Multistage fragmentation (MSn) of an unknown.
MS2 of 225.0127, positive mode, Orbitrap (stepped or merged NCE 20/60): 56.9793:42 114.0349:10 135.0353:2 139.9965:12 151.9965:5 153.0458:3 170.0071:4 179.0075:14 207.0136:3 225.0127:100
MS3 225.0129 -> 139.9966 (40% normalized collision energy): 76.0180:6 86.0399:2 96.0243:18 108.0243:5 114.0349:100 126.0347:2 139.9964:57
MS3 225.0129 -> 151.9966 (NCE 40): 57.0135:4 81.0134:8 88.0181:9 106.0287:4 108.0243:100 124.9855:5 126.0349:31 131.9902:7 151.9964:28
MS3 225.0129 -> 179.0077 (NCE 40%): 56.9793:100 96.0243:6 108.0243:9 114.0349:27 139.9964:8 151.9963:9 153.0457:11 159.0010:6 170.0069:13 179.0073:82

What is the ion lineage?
C9H6FN2O2S+ -(CH2O2)-> C8H4FN2S+
{"adduct": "[M+H]+", "formula": "C9H5FN2O2S", "name": "2-(3-fluoropyridin-2-yl)-1,3-thiazole-4-carboxylic acid", "smiles": "O=C(O)c1csc(-c2ncccc2F)n1"}
